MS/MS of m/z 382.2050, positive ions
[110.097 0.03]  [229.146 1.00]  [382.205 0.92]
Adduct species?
[M+H]+
Q: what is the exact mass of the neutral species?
381.1965
Based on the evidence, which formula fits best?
C21H24FN5O
Give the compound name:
N-(2-fluoro-4-methylphenyl)-2-(4-{[1,2,4]triazolo[4,3-a]pyridin-3-yl}piperidin-1-yl)propanamide
What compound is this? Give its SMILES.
Cc1ccc(NC(=O)C(C)N2CCC(c3nnc4ccccn34)CC2)c(F)c1
MS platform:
Bruker timsTOF Pro 2
CE:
20 eV
Collision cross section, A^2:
194.9
